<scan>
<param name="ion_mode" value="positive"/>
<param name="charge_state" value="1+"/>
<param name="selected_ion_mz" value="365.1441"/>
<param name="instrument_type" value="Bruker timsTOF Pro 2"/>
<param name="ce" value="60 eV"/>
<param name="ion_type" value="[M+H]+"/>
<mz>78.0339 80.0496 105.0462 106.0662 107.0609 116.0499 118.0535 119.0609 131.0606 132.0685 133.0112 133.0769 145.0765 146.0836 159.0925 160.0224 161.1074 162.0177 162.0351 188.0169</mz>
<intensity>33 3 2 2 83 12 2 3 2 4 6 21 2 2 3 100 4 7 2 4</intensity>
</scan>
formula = C20H20N4OS
smiles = c1ccnc(N2CCC(NC(=O)c3cnc(-c4ccccc4)s3)CC2)c1
